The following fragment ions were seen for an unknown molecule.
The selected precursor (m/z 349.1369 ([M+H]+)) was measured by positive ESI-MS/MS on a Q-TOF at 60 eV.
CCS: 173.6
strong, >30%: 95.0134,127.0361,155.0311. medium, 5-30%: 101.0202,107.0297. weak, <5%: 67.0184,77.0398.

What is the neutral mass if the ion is [M+H]+? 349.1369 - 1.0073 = 348.1296 Da.
Accurate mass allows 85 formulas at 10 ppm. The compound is C18H18F2N2O3 (+3.1 ppm, 10 rings plus double bonds).
Diagnostic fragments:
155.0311 C8H5F2O+, loss of C10H14N2O2
127.0361 C7H5F2+, loss of C11H14N2O3
107.0297 C7H4F+, loss of C11H15FN2O3
Annotation: Cc1cc(C(=O)N2CCCN(C(=O)c3ccoc3)CC2)c(F)cc1F, C18H18F2N2O3
